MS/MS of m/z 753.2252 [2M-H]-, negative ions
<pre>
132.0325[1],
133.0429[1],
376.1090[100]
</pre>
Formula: C16H19N5O4S
Groups: sulfonamide, benzene ring, imidazole, pyrazole
Name: N-[(2R,3S)-2-(1-methyl-1H-pyrazol-4-yl)oxan-3-yl]-2-oxo-2,3-dihydro-1H-1,3-benzodiazole-5-sulfonamide
Smiles: Cn1cc(C2OCCCC2NS(=O)(=O)c2ccc3[nH]c(=O)[nH]c3c2)cn1
Instrument: Bruker timsTOF Pro 2
Collision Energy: 20/40/60 eV combined
Ccs: 253.9
